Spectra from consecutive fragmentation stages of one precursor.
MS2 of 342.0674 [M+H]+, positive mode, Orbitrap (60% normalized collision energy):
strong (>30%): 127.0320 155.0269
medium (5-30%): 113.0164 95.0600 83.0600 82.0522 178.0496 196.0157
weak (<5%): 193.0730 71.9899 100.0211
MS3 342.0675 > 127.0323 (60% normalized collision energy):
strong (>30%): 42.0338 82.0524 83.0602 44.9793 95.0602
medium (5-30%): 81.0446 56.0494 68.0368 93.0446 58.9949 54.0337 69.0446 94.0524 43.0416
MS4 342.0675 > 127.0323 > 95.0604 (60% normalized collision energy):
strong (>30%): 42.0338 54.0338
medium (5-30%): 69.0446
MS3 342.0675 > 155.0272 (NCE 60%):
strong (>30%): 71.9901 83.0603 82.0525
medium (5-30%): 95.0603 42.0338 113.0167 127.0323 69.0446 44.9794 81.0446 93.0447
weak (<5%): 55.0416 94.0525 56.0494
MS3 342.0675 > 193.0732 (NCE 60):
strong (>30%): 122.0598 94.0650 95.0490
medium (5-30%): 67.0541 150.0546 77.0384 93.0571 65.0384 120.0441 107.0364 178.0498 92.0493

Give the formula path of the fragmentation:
C14H17ClN3O3S+ -(C9H10ClNO3)-> C5H7N2S+ -(S)-> C5H7N2+
C14H17ClN3O3S+ -(C8H10ClNO2)-> C6H7N2OS+
Question: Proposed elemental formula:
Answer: C14H16ClN3O3S
Question: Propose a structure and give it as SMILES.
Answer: COc1cc(OC)c(NC(=O)CSc2nccn2C)cc1Cl
